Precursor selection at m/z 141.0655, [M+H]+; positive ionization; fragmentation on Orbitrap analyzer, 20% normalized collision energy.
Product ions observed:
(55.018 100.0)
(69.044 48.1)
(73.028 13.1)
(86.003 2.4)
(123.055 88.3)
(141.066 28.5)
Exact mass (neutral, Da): 140.0586
Formula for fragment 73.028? C3H5O2+
Determine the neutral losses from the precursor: H2O (water) to 123.055
Chemical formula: C6H8N2O2
Number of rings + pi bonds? 4
Groups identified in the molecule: carboxylic acid; pyrazole
Proposed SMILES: O=C(O)CCn1cccn1
